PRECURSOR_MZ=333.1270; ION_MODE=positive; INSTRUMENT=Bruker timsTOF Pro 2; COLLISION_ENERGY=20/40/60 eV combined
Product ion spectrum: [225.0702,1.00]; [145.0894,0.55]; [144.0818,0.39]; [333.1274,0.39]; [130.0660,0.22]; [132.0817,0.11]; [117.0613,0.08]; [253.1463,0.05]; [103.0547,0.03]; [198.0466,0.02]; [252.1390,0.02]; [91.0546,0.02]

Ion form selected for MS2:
[M+H]+
Which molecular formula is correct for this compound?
C17H20N2O3S
What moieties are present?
aniline nitrogen, sulfonamide, benzene ring
Structure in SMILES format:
Cc1ccccc1OCCN1CCc2cc(S(N)(=O)=O)ccc21
